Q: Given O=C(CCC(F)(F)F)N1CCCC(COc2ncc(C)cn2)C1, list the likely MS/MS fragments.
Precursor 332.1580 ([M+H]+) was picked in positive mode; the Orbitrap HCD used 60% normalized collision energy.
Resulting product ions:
30-100%	44.0492, 98.0959
5-30%	81.0694, 125.0203, 222.1099
0-5%	69.0694, 70.0647, 111.0548
